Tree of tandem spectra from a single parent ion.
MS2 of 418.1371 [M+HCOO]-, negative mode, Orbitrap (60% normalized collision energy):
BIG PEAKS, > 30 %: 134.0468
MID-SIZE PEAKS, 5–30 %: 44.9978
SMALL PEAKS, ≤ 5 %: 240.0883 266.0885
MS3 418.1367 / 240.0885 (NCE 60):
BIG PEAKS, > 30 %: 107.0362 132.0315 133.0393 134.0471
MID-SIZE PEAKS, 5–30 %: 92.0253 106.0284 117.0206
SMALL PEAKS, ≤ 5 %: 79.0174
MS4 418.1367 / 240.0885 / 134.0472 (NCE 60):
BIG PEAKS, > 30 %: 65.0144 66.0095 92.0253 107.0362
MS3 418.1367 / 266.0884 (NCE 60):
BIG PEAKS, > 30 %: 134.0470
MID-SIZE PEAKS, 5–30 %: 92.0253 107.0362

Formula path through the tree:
C18H20N5O7-, minus C6H10O6 gives C12H10N5O-, minus C7H6O gives C5H4N5-
C18H20N5O7-, minus C8H8O3 gives C10H12N5O4-
{"formula": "C17H19N5O5", "np_class": "Carbohydrates; Nucleosides", "smiles": "c1cc(CNc2ncnc3c2ncn3C2OC(CO)C(O)C2O)ccc1O", "name": "N6-(4-Hydroxybenzyl)-adenosine", "reported_from": "Solanum lycopersicum, Gastrodia elata"}
